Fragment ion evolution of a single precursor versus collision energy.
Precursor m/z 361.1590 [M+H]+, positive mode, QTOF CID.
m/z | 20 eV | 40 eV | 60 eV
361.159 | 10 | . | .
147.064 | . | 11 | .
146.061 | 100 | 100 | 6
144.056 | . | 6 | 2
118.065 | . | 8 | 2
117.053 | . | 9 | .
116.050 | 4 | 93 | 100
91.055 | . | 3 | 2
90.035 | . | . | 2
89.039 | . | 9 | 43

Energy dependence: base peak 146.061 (C9H8NO+) at low CE -> 116.050 (C8H6N+) at high CE.
formula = C19H24N2O3S
smiles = N#Cc1ccc(CN2C3CC4CCC3(CS2(=O)=O)C4(C)C)c(OC)c1
